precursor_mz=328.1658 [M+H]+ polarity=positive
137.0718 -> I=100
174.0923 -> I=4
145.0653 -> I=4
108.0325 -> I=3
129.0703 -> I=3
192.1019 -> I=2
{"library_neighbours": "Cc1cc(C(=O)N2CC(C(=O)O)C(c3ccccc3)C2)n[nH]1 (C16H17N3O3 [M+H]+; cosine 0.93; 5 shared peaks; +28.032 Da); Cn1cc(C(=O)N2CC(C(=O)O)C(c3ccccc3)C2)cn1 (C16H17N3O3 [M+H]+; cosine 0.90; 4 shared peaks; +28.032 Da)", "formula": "C18H21N3O3", "smiles": "C1(c2ccccc2)CN(C(=O)c2cc(CCC)n[nH]2)CC1C(=O)O", "instrument": "Bruker timsTOF Pro 2", "collision_energy": "40 eV", "ccs": "182.7"}
